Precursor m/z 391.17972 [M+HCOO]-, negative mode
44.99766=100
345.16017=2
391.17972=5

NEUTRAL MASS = 346.1827
CANDIDATE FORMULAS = C19H27N2O2P (+1.5 ppm), C18H26N4OS (-3.5 ppm), C18H32ClO2P (-3.8 ppm); 22 CHNOPSFCl formulas within 5 ppm
FORMULA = C18H26N4OS
SMILES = CC(C)(C)NC(=O)NCC1CCN(c2nc3ccccc3s2)CC1
INSTRUMENT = Orbitrap ID-X
COLLISION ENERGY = 15% (normalized)
